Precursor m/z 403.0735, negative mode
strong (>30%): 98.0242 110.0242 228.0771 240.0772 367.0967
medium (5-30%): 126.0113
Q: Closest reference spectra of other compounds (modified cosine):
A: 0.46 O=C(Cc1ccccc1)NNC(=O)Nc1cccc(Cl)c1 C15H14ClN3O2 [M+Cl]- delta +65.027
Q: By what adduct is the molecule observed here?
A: [M+Cl]-
Q: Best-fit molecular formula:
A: C19H17ClN4O2
Q: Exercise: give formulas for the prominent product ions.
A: 367.0967 C19H16ClN4O2-; 240.0772 C13H10N3O2-; 228.0771 C12H10N3O2-; 110.0242 C5H4NO2-; 98.0242 C4H4NO2-
Q: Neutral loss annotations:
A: ClH (hydrogen chloride) to 367.0967
Q: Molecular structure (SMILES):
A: O=C(NCc1nc2ccccc2[nH]1)C1CC(=O)N(c2ccc(Cl)cc2)C1
Q: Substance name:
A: N-[(1H-1,3-benzodiazol-2-yl)methyl]-1-(4-chlorophenyl)-5-oxopyrrolidine-3-carboxamide
Q: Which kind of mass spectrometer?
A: Orbitrap ID-X
Q: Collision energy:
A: NCE 15/20/60 merged
